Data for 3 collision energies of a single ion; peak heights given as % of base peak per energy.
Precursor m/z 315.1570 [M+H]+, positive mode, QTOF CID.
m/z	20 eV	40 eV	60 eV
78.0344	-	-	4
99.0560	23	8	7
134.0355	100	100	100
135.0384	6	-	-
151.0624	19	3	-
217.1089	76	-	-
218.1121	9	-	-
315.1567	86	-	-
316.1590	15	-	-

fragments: 217.1089 C11H13N4O+, 151.0624 C6H7N4O+, 134.0355 C6H4N3O+, 99.0560 C4H7N2O+
formula: C15H18N6O2
smiles: Cn1cc(OC2CCCC2NC(=O)c2cnn(C)c2C#N)cn1
